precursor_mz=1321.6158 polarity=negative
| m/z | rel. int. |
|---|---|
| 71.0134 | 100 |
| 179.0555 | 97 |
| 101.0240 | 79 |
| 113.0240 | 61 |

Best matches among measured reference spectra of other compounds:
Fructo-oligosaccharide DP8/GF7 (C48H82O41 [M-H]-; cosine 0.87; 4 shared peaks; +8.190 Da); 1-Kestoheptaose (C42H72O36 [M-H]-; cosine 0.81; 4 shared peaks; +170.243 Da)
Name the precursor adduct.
[M+Cl]-
Anyone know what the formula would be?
C60H102O29
Major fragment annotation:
179.0555 C6H11O6-; 113.0240 C5H5O3-; 101.0240 C4H5O3-; 71.0134 C3H3O2-
Biosynthesis-based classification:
Terpenoids; Triterpenoids; Cucurbitane triterpenoids
2D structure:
CC(CCC(OC1OC(COC2OC(CO)C(O)C(O)C2O)C(O)C(O)C1OC1OC(CO)C(O)C(O)C1O)C(C)(C)O)C1CCC2(C)C3CC=C4C(CCC(OC5OC(COC6OC(CO)C(O)C(O)C6O)C(O)C(O)C5O)C4(C)C)C3(C)C(O)CC12C
What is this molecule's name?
Mogroside V
MS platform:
Orbitrap ID-X
Energy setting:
stepped or merged NCE 20/30/60
